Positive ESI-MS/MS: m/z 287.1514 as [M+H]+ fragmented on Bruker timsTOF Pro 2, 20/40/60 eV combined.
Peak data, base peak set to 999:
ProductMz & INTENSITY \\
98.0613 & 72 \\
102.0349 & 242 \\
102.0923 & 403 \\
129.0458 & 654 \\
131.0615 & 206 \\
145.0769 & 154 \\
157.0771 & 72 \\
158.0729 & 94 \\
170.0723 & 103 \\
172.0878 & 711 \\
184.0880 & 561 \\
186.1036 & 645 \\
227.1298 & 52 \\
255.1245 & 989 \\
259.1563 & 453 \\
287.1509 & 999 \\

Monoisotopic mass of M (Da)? 286.1430. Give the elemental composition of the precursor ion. C15H19N4O2+. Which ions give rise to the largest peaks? 259.1563 C14H19N4O+; 255.1245 C14H15N4O+; 186.1036 C11H12N3+; 184.0880 C11H10N3+; 172.0878 C10H10N3+; 131.0615 C8H7N2+; 129.0458 C8H5N2+; 102.0923 C5H12NO+. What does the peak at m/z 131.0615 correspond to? C8H7N2+. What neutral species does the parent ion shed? CO (carbon monoxide) to 259.1563, CH4O (methanol) to 255.1245. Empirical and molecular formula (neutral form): C15H18N4O2. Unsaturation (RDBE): 9. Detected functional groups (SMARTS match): lactam; methoxy; benzene ring; piperazine. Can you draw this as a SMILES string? COCCN1CCN(c2cnc3ccccc3n2)CC1=O.
